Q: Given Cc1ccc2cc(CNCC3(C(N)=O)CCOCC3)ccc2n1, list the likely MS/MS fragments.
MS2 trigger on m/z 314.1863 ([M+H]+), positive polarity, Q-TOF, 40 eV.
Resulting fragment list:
144.0813 3; 156.0813 100; 157.0887 72; 158.0965 34; 185.1080 21.
CCS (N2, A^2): 181.0
